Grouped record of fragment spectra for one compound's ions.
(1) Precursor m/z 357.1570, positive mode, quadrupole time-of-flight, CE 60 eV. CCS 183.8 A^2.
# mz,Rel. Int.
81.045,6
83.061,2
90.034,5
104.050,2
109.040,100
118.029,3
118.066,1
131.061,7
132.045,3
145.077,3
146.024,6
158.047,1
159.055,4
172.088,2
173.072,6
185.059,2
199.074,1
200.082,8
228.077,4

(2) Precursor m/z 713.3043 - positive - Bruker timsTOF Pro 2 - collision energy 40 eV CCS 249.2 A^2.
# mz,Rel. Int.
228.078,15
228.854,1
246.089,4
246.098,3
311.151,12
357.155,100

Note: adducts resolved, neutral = 356.1497 from 357.1570 as [M+H]+; 356.1485 from 713.3043 as [2M+H]+.
Chemical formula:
C18H20N4O4
What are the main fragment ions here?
from the [2M+H]+ precursor, 357.155 C18H21N4O4+, 311.151 C17H19N4O2+, 228.078 C12H10N3O2+
SMILES:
c1ccc(C(=O)N2CCCCC2C(=O)O)cc1NC(=O)c1cncn1C
